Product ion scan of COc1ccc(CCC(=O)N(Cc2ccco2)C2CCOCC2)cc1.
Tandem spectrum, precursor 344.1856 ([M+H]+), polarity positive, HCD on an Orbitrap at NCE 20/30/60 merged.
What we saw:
[53.038 : 12, 70.065 : 13, 81.033 : 100, 83.049 : 3, 102.091 : 4, 114.091 : 40, 121.064 : 9, 194.117 : 2, 276.160 : 3, 344.186 : 4]
